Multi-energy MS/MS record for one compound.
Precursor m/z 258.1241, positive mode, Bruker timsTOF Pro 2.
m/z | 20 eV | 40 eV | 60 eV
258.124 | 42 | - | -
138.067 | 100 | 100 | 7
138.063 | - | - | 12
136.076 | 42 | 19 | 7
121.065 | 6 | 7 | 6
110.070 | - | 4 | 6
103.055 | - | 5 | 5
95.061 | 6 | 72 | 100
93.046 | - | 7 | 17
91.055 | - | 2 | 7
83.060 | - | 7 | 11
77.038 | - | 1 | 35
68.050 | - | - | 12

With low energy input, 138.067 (C6H8N3O+) is the prominent product ion; with high energy input, 95.061 (C5H7N2+) is.
Question: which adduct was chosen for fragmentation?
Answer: [M+H]+
Question: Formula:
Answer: C14H15N3O2
Question: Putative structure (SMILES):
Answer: Cc1cnc(C(=O)NC2CCCc3occc32)cn1
Question: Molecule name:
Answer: 5-methyl-N-(4,5,6,7-tetrahydro-1-benzofuran-4-yl)pyrazine-2-carboxamide
